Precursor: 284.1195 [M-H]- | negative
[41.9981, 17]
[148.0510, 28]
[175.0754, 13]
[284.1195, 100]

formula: C16H16FN3O
fragments: 148.0510 C7H6N3O-, 41.9981 CNO-
diagnostic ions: 41.9981 = cyanate
smiles: Cc1cc(CNC(=O)C2CC2c2ccc(F)cc2)ncn1
instrument: Orbitrap ID-X
collision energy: stepped or merged NCE 20/30/60
